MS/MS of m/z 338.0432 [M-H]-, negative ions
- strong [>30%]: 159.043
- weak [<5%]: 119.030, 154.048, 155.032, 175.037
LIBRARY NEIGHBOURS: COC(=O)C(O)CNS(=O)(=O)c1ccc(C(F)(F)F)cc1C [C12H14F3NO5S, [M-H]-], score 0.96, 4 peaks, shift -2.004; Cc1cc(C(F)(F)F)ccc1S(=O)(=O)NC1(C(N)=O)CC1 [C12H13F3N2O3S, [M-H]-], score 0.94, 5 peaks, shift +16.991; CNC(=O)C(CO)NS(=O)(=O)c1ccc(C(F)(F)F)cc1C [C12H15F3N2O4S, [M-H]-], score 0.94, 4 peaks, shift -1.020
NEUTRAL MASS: 339.0501
FORMULA: C11H12F3N3O4S
FRAGMENTS: 159.043 C8H6F3-
RDBE: 6
SMILES: Cc1cc(C(F)(F)F)ccc1S(=O)(=O)NC(C(N)=O)C(N)=O
INSTRUMENT: Bruker timsTOF Pro 2
COLLISION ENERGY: 60 eV
CCS: 165.9
